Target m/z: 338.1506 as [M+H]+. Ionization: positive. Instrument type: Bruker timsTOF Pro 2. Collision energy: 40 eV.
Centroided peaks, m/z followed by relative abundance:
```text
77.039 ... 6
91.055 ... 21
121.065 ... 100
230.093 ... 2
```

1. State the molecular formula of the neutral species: C19H19N3O3
2. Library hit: 1-(4-methoxyphenyl)-3-{[(3-methoxyphenyl)methyl]amino}-1,2-dihydropyrazin-2-one
3. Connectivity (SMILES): COc1ccc(-n2ccnc(NCc3cccc(OC)c3)c2=O)cc1
